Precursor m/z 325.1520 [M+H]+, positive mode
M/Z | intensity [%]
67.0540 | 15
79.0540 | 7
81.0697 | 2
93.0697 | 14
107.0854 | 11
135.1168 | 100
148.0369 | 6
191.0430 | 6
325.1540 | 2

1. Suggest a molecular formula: C17H19F3N2O
2. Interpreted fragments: 191.0430 C7H6F3N2O+, 148.0369 C6H5F3N+, 135.1168 C10H15+, 107.0854 C8H11+, 93.0697 C7H9+, 79.0540 C6H7+
3. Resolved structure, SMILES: O=C(Nc1ccc(F)c(F)c1F)NC12CC3CC(CC(C3)C1)C2
4. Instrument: Orbitrap ID-X
5. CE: NCE 45%
